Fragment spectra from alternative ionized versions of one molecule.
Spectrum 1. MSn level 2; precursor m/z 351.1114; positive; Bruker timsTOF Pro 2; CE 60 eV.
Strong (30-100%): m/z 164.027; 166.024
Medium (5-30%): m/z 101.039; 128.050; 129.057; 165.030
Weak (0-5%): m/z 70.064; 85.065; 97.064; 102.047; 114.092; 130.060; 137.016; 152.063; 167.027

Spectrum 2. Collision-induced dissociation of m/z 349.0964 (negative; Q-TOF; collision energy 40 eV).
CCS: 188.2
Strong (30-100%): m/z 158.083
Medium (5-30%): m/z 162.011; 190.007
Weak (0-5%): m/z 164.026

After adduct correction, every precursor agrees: 350.1041 from 351.1114 as [M+H]+, 350.1037 from 349.0964 as [M-H]-.
{"formula": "C17H19ClN2O4", "fragments": "from the [M+H]+ precursor, 164.027 C9H7ClN+; 129.057 C9H7N+; 128.050 C9H6N+; 114.092 C6H12NO+; 101.039 C8H5+", "smiles": "O=C(Cc1c[nH]c2ccc(Cl)cc12)NC(C(=O)O)C1CCCOC1"}
